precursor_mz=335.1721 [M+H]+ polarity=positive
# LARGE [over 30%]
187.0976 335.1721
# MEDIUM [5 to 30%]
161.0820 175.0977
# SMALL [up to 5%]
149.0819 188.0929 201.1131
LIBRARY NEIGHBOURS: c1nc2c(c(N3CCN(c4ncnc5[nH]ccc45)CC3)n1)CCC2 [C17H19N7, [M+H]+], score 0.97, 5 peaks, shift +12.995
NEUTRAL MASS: 334.1654
CANDIDATE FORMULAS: C17H18N8 (-1.9 ppm), C13H26ClF3N2O2 (+4.0 ppm), C12H26F3N2O3P (+4.5 ppm); 17 CHNOPSFCl formulas within 5 ppm
FORMULA: C17H18N8
FRAGMENTS: 187.0976 C10H11N4+; 175.0977 C9H11N4+; 161.0820 C8H9N4+
SMILES: Cc1cc(N2CCN(c3ncnc4cc[nH]c34)CC2)n2nccc2n1
NAME: 1-{5-methylpyrazolo[1,5-a]pyrimidin-7-yl}-4-{5H-pyrrolo[3,2-d]pyrimidin-4-yl}piperazine
INSTRUMENT: Orbitrap ID-X
COLLISION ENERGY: NCE 20%
